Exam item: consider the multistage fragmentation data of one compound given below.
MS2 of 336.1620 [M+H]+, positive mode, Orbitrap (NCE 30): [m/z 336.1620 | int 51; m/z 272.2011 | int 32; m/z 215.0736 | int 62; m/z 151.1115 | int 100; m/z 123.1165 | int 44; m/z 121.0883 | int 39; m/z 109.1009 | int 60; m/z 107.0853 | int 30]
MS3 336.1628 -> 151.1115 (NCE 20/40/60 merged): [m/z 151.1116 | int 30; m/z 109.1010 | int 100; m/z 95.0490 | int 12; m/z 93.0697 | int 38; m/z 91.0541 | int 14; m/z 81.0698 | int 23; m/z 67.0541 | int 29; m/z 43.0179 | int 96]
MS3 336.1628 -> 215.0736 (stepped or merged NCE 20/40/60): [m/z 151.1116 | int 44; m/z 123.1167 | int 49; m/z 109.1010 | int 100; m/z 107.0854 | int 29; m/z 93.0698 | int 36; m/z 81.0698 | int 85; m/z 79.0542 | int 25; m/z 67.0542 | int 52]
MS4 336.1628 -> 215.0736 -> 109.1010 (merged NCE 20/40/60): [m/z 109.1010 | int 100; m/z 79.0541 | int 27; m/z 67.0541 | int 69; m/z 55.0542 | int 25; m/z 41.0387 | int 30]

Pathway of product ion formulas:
C18H26NO3S+ -(C8H11NO2S)-> C10H15O+
C18H26NO3S+ -(C8H11N)-> C10H15O3S+ -(C2H2O3S)-> C8H13+
Predicted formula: C18H25NO3S. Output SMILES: Cc1ccc(NS(=O)(=O)CC23CCC(CC2=O)C3(C)C)cc1C.
